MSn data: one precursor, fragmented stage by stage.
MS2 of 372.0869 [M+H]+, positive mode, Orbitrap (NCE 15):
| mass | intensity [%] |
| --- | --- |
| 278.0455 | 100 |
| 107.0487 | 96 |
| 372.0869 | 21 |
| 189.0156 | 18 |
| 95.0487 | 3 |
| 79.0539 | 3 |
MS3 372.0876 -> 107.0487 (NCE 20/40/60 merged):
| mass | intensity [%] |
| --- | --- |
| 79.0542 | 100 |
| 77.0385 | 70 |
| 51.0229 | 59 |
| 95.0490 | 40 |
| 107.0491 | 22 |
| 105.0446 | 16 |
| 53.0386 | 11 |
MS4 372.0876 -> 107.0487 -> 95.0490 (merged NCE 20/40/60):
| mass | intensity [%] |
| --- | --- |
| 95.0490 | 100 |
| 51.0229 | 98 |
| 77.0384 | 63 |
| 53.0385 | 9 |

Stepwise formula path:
C17H17F3NO3S+ -(C10H10F3NO2S)-> C7H7O+ -(C)-> C6H7O+
From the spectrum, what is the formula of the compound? C17H16F3NO3S. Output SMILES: O=C(c1cccc(OC(F)(F)F)c1)N1CCSC(c2ccco2)CC1.
